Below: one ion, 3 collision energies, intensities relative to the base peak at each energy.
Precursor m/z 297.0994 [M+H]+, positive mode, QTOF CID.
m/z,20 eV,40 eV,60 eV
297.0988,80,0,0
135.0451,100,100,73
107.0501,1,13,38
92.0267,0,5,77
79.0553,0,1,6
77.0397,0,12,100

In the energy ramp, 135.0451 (C8H7O2+) starts as the base peak and 77.0397 (C6H5+) ends as it.
Question: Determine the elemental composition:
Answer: C15H12N4O3
Question: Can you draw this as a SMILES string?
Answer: COc1ccc(C(=O)Oc2ccc(-n3cnnn3)cc2)cc1
Question: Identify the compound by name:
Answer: 4-(1H-1,2,3,4-tetrazol-1-yl)phenyl 4-methoxybenzoate
